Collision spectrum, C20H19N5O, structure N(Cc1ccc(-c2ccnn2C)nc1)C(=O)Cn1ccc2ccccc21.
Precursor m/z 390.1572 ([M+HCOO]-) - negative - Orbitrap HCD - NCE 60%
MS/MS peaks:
#mass/charge	norm. int.	ion
41.998	8	CNO-
44.998	13
116.050	100	C8H6N-
158.072	18	C9H8N3-
213.077	6	C11H9N4O-
